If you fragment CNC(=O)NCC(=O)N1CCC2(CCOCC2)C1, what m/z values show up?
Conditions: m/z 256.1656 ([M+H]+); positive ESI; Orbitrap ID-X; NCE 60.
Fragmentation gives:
**over 30%** 142.123 [C8H16NO+]
**5 to 30%** 154.123 [C9H16NO+] 95.085 [C7H11+] 81.070 [C6H9+] 79.054 [C6H7+]
**up to 5%** 199.145 [C10H19N2O2+] 107.085 [C8H11+] 101.034 [C3H5N2O2+] 91.054 [C7H7+] 67.054 [C5H7+] 55.054 [C4H7+]
